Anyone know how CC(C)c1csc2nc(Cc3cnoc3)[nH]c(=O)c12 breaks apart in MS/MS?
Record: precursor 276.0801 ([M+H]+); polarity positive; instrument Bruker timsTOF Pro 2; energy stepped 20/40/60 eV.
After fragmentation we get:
117.0577  7
150.0373  6
180.0426  5
193.0426  5 C9H9N2OS+
203.0277  15
207.0592  5 C10H11N2OS+
221.0752  7
231.0579  10
232.0555  7 C11H10N3OS+
248.0857  7 C12H14N3OS+
249.0738  6
276.0806  100 C13H14N3O2S+
Ion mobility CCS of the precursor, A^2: 162.7
